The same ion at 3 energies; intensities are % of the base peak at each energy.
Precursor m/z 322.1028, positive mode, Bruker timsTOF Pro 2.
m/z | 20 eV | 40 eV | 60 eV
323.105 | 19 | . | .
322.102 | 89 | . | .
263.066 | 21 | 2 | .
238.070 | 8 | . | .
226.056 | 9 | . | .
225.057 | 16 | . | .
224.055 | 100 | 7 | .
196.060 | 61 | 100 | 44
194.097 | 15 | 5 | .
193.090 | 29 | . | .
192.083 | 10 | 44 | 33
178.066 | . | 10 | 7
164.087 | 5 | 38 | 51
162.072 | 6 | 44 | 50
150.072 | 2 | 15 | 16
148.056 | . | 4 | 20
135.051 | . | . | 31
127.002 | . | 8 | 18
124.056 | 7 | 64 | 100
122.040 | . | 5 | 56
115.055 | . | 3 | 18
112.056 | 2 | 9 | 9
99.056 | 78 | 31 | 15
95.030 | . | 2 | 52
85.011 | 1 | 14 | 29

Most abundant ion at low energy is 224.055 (C11H11FNOS+); at high energy it is 124.056 (C7H7FN+).
How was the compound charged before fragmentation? [M+H]+. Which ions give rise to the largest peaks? 263.066 C13H12FN2OS+, 224.055 C11H11FNOS+, 196.060 C10H11FNS+, 194.097 C11H13FNO+, 193.090 C11H12FNO+, 192.083 C11H11FNO+, 164.087 C10H11FN+, 162.072 C10H9FN+. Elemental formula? C15H16FN3O2S. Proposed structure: Cc1nc(CSC2CCCN(c3cccc(F)c3)C2=O)no1.
